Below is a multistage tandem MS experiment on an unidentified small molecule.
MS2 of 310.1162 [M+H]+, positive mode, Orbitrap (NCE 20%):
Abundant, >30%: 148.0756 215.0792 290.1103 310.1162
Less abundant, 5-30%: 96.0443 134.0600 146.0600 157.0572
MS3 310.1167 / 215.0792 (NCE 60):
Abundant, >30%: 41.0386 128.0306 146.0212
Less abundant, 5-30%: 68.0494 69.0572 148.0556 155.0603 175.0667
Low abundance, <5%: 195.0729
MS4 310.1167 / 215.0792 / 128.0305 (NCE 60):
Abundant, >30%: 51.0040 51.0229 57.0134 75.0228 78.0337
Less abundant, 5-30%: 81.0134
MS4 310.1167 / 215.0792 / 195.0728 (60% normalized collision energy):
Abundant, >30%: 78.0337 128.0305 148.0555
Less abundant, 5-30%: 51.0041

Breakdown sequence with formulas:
C15H15F3N3O+, minus C5H5NO gives C10H10F3N2+, minus C4H6FN gives C6H4F2N+
C15H15F3N3O+, minus C5H5NO gives C10H10F3N2+, minus FH gives C10H9F2N2+
Identify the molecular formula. C15H14F3N3O
Output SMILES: c1cncc(OCC2CN(c3ncccc3C(F)(F)F)C2)c1
